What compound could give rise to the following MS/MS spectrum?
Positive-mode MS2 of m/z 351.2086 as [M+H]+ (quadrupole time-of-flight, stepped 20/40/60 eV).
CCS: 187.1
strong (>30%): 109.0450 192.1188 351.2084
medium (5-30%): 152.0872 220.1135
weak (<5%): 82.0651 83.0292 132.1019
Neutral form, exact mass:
350.2006
Deduce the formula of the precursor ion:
C19H28FN2O3+
Annotate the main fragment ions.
220.1135 C13H15FNO+; 192.1188 C12H15FN+; 152.0872 C9H11FN+; 109.0450 C7H6F+
How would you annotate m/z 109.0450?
C7H6F+
What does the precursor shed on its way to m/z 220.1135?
C6H13NO2
Hallmark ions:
109.0450 = fluorobenzyl
Provide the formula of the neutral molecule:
C19H27FN2O3
Unsaturation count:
7
Notes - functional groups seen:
amide; methoxy; tertiary amine; benzene ring; piperidine; morpholine; aryl fluoride
In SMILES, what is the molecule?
COCC1CN(C(=O)C2CCCN(Cc3cccc(F)c3)C2)CCO1
